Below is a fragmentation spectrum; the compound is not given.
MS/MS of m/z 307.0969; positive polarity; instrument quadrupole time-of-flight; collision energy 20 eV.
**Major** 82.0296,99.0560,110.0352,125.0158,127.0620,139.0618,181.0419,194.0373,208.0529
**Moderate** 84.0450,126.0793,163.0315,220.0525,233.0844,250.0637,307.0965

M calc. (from [M+H]+): 307.0969 - 1.0073 = 306.0896 Da
Of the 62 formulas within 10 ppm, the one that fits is C14H15ClN4O2 (+4.1 ppm, RDBE 9).
Diagnostic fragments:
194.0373 C10H9ClNO+, loss of C4H7N3O
181.0419 C10H10ClO+, loss of C4H6N4O
139.0618 C5H7N4O+, loss of C9H9ClO
127.0620 C4H7N4O+, loss of C10H9ClO
125.0158 C7H6Cl+, loss of C7H10N4O2; chlorobenzyl
110.0352 C4H4N3O+, loss of C10H12ClNO
82.0296 C4H4NO+, loss of C10H12ClN3O
The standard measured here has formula C14H15ClN4O2 and structure Cn1cc(C(=O)N2CCC(O)C2c2ccc(Cl)cc2)nn1.
